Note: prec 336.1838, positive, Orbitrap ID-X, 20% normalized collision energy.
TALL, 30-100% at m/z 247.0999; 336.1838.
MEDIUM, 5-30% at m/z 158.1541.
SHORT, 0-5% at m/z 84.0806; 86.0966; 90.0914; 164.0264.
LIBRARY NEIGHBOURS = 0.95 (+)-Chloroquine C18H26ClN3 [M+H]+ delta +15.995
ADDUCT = [M+H]+
FORMULA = C18H26ClN3O
CLASS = Quinolines and derivatives / Aminoquinolines and derivatives
GROUPS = alcohol, tertiary amine, benzene ring, pyridine, aryl chloride
NAME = Hydroxychloroquine
SMILES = CCN(CCO)CCCC(C)Nc1ccnc2cc(Cl)ccc12
